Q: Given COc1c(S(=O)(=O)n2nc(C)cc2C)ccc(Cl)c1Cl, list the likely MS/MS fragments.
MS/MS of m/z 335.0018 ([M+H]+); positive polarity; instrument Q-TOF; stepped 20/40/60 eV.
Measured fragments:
> 30 % at m/z 111.000 [C6H4Cl+]	159.948 [C6H2Cl2O+]	190.967	238.934 [C7H5Cl2O3S+].
5–30 % at m/z 74.015	75.023	84.984	112.979	114.004	140.974	144.961 [C6H3Cl2+]	174.971 [C7H5Cl2O+]	335.002 [C12H13Cl2N2O3S+].
